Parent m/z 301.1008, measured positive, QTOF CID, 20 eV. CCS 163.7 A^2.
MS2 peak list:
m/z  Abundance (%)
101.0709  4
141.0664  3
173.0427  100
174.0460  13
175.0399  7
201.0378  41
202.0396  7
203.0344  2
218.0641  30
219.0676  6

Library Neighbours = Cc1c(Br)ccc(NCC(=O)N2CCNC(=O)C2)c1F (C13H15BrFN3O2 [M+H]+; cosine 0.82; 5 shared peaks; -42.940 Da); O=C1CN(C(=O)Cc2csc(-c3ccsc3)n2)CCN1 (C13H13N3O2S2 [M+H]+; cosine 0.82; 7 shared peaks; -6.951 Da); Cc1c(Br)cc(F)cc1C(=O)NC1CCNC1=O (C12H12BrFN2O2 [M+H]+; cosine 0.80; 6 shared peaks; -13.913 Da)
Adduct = [M+H]+
Formula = C16H16N2O2S
Smiles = c1cc(SCC(=O)NC(=O)NCC=C)cc2ccccc12
